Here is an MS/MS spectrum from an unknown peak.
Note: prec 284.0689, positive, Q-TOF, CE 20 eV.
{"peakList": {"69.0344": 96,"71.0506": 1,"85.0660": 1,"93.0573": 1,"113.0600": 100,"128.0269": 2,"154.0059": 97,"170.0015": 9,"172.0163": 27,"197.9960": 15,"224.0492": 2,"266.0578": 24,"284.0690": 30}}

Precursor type [M+H]+; M(neutral) = 284.0689 - 1.0073 = 283.0616 Da.
Elemental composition C13H14ClNO4 (+1.7 ppm, RDBE 7), picked from 37 formulas within 10 ppm.
Candidate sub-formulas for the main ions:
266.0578 C13H13ClNO3+, loss of water (H2O)
197.9960 C8H5ClNO3+, loss of C5H10O
172.0163 C7H7ClNO2+, loss of C6H8O2
170.0015 C7H5ClNO2+, loss of C6H10O2
154.0059 C7H5ClNO+, loss of C6H10O3
113.0600 C6H9O2+, loss of C7H6ClNO2
69.0344 C4H5O+, loss of C9H10ClNO3
Candidate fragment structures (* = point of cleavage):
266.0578 *C(=O)c1cc(NC(=O)CC2CCOC2)ccc1Cl
197.9960 *C(=O)Nc1ccc(Cl)c(C(=O)O)c1
172.0163 *Nc1ccc(Cl)c(C(=O)O)c1
170.0015 *Nc1ccc(Cl)c(C(=O)O)c1
Structure: C1(CC(=O)Nc2ccc(Cl)c(C(=O)O)c2)CCOC1 (C13H14ClNO4).
